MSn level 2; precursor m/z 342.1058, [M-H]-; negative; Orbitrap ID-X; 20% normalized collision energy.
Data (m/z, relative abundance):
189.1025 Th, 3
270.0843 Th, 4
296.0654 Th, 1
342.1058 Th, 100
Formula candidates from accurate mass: C18H15F2N3O2 (-0.5 ppm), C14H27Cl2NO2S (-2.6 ppm), C13H15F6N3O (+3.3 ppm); 38 CHNOPSFCl formulas within 5 ppm
Provide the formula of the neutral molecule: C18H15F2N3O2
Exercise: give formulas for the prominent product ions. 270.0843 C15H10F2N3-, 189.1025 C11H13N2O-
SMILES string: CCOC(=O)c1cnc2nc(C)ccc2c1Nc1ccc(F)c(F)c1
